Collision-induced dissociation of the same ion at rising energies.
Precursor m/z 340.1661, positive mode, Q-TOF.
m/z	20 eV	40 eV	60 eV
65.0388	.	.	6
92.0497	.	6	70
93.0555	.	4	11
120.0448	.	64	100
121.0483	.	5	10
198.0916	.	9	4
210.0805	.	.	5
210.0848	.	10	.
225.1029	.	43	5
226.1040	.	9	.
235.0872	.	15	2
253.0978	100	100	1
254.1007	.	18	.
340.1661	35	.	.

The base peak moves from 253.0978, C15H13N2O2+, at the lowest energy to 120.0448, C7H6NO+, at the highest.
Question: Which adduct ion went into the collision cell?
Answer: [M+H]+
Question: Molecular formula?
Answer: C19H21N3O3
Question: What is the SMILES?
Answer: Cc1ccc(C(=O)N2CCOCC2)cc1NC(=O)c1cnccc1C
